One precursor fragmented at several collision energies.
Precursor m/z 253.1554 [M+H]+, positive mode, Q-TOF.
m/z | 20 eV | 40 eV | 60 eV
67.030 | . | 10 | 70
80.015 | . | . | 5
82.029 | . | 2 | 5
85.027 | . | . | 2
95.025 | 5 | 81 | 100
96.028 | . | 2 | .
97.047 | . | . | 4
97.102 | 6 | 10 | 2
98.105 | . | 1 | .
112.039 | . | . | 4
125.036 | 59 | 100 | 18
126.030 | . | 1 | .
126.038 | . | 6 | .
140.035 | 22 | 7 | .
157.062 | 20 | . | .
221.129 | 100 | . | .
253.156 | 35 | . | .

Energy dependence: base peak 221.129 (C12H17N2O2+) at low CE -> 95.025 (C4H3N2O+) at high CE.
- MolecularFormula: C13H20N2O3
- Structural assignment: COCc1nocc1C(=O)NC1CCC(C)CC1
